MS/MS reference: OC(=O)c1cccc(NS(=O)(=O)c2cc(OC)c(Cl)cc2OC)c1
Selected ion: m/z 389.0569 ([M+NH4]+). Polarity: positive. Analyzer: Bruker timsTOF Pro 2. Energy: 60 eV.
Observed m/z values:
strong (>30%): 92.0492 120.0451
medium (5-30%): 77.0382 108.0575 109.0295 111.0012 120.0401 124.0543 125.9864 137.0473
weak (<5%): 77.0424 105.0330 110.9982 120.0496 125.9831
CCS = 190.1
